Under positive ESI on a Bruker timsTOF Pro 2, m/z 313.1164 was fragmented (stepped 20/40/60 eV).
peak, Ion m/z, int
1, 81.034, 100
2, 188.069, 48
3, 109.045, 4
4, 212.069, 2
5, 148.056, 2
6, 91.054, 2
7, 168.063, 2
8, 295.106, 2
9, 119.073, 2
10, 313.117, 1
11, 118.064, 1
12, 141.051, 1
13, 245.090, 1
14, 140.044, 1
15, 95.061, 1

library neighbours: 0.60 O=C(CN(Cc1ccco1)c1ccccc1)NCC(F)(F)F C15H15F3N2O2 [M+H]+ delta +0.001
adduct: [M+H]+
neutral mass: 312.1086
candidate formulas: C10H18F6N2S (-1.2 ppm), C15H15F3N2O2 (+1.8 ppm), C9H20N4O6S (-3.9 ppm), C17H22ClFS (-7.5 ppm); 52 CHNOPSFCl formulas within 10 ppm
formula: C15H15F3N2O2
fragments: 188.069 C9H9F3N+; 81.034 C5H5O+
groups: amide; aniline nitrogen; benzene ring; furan; trifluoromethyl
smiles: O=C(CNc1cccc(CC(F)(F)F)c1)NCc1ccco1
